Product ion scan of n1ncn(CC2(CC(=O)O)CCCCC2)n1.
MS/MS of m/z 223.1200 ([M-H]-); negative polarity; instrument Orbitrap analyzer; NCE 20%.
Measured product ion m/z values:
69.020: 100 <CHN4->
151.123: 21
177.102: 3
195.112: 11
223.118: 10 <C10H15N4O2->
